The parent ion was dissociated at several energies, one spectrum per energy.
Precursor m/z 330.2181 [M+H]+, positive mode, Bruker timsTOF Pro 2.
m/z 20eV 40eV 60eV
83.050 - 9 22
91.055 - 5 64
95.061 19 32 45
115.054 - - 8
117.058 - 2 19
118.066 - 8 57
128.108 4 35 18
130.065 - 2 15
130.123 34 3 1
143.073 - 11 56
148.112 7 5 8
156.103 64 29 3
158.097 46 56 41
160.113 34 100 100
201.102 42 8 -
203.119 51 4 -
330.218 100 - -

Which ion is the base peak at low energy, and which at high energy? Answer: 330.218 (C19H28N3O2+) and 160.113 (C11H14N+), respectively.
{"fragments": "203.119 C12H15N2O+, 201.102 C12H13N2O+, 160.113 C11H14N+, 158.097 C11H12N+, 156.103 C8H14NO2+, 143.073 C10H9N+, 130.065 C9H8N+, 128.108 C7H14NO+", "formula": "C19H27N3O2", "smiles": "O=C(CC1CCCC1)NC1CCC(C(=O)Nc2ccncc2)CC1"}
